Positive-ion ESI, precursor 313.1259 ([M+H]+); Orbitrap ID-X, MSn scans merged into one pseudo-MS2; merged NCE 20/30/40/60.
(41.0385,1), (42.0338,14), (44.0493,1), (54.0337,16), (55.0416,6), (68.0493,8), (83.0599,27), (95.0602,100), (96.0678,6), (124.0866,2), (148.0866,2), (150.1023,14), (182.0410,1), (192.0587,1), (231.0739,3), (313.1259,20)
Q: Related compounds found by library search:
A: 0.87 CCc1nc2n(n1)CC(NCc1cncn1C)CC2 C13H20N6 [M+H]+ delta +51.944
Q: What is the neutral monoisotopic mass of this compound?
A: 312.1198
Q: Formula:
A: C14H15F3N4O
Q: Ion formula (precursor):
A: C14H16F3N4O+
Q: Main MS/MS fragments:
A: 150.1023 C8H12N3+; 96.0678 C5H8N2+; 95.0602 C5H7N2+; 83.0599 C4H7N2+; 68.0493 C4H6N+; 55.0416 C3H5N+; 54.0337 C3H4N+; 42.0338 C2H4N+
Q: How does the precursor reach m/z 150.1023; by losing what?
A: C6H4F3NO
Q: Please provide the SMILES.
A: Cn1cncc1CN1CC(Oc2ccnc(C(F)(F)F)c2)C1
